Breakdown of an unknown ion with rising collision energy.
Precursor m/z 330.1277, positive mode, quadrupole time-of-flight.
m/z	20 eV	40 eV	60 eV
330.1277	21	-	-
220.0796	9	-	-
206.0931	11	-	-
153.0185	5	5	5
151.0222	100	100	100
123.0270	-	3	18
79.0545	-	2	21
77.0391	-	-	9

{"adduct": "[M+H]+", "fragments": "206.0931 C10H12N3O2+, 151.0222 C8H7OS+, 123.0270 C7H7S+", "formula": "C17H19N3O2S", "smiles": "O=C(c1cc2c(s1)CCC2)N1CCCC1c1noc(C2CC2)n1", "name": "3-(1-{4H,5H,6H-cyclopenta[b]thiophene-2-carbonyl}pyrrolidin-2-yl)-5-cyclopropyl-1,2,4-oxadiazole"}
